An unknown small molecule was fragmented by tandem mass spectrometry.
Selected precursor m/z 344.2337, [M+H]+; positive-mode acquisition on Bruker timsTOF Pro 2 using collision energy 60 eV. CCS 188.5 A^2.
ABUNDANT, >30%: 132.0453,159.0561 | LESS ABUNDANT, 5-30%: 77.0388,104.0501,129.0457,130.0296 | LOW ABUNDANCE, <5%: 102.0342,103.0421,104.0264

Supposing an [M+H]+ ion, M works out to 344.2337 - 1.0073 = 343.2264 Da.
Candidate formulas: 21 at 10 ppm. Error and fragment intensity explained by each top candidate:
C20H29N3O2 +1.3 ppm, 100%
C15H30ClN7 +3.8 ppm, 85%
C16H25N9 +9.1 ppm, 19%
Looks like C20H29N3O2 is the answer: fragments fit, +1.3 ppm, RDBE 8.
Working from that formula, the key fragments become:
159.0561 C9H7N2O+, loss of C11H23NO
130.0296 C8H4NO+, loss of C12H26N2O
129.0457 C8H5N2+, loss of C12H25NO2
77.0388 C6H5+, loss of C14H25N3O2; phenyl
Each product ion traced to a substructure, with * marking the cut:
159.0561 *Cn1ncc2ccccc2c1=O
Compound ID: 2-(1-oxo-1,2-dihydrophthalazin-2-yl)-N-(2,2,6-trimethylheptan-3-yl)acetamide; molecular formula C20H29N3O2; SMILES CC(C)CCC(NC(=O)Cn1ncc2ccccc2c1=O)C(C)(C)C
